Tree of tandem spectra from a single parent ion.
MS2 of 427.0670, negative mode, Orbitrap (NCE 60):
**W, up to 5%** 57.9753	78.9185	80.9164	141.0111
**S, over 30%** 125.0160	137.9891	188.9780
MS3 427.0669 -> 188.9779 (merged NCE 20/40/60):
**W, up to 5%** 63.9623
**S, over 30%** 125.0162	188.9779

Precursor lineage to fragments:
C17H20ClN4O3S2- -(C10H14N4OS)-> C7H6ClO2S-
{"adduct": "[M-H]-", "formula": "C17H21ClN4O3S2", "smiles": "Cc1c(Cl)cccc1S(=O)(=O)Nc1nc(CC(=O)N2CCN(C)CC2)cs1"}
